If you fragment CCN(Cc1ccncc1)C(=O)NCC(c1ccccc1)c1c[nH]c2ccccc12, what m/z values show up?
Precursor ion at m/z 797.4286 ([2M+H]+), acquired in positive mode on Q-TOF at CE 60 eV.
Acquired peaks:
92.049 77
135.093 31
137.108 17
163.087 92
180.115 19
220.112 100
282.160 58
399.219 40
CCS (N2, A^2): 281.8
